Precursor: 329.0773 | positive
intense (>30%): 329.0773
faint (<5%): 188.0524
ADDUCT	[M+H]+
NEUTRAL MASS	328.0704
FORMULA	C17H16N2OS2
RDBE	11
GROUPS	amide; benzene ring; thiophene; thiazole
SMILES	Cc1nc(-c2ccccc2)sc1CNC(=O)Cc1cccs1
INSTRUMENT	Orbitrap ID-X
COLLISION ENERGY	NCE 15%
